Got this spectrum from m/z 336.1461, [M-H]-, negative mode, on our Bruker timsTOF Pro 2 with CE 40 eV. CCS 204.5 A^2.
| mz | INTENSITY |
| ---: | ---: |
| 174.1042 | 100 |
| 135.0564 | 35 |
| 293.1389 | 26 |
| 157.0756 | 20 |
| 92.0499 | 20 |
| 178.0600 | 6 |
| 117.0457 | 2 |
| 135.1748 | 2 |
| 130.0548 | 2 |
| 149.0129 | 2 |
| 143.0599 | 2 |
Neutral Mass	337.1539
Precursor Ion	C18H18N5O2-
Fragments	293.1389 C17H17N4O-, 174.1042 C10H12N3-, 157.0756 C10H9N2-, 135.0564 C7H7N2O-, 92.0499 C6H6N-
Neutral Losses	CHNO (isocyanic acid) to 293.1389
Formula	C18H19N5O2
Rdbe	12
Groups	amide; urea; benzene ring; imidazole
Smiles	NC(=O)Nc1ccc(C(=O)NCCCc2nc3ccccc3[nH]2)cc1
Name	N-[3-(1H-1,3-benzodiazol-2-yl)propyl]-4-(carbamoylamino)benzamide
